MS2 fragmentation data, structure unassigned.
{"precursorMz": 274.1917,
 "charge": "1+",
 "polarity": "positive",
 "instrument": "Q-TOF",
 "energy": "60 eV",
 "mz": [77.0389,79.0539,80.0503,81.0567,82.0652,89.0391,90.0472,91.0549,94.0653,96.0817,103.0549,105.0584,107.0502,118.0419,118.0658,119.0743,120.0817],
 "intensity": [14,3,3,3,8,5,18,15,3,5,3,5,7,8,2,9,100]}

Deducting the [M+H]+ adduct from the precursor gives 274.1917 - 1.0073 = 273.1844 Da.
6 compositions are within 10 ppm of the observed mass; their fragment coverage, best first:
C16H23N3O +1.1 ppm, 99%
C9H20FN9 +6.8 ppm, 88%
C13H24FN3O2 -3.0 ppm, 23%
C14H28NO2P -4.9 ppm, 23%
C16H23N3O accounts for m/z 107.0502 as C7H7O+, something the runner-up C9H20FN9 cannot do.
Chosen: C16H23N3O. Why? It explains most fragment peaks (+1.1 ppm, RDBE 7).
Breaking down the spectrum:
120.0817 C8H10N+, loss of C8H14N2O
119.0743 C8H9N+, loss of C8H15N2O
91.0549 C7H7+, loss of C9H17N3O; benzyl/tropylium
90.0472 C7H6+, loss of C9H18N3O
77.0389 C6H5+, loss of C10H19N3O; phenyl
Which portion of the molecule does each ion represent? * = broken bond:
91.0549 *Cc1ccc(*)cc1
90.0472 *Cc1ccc(*)cc1
77.0389 *c1ccc(*)cc1
Pretty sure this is CNC(=O)c1ccc(CN2CC3CCN(C)C3C2)cc1 - formula checks out as C16H23N3O.
Caveat: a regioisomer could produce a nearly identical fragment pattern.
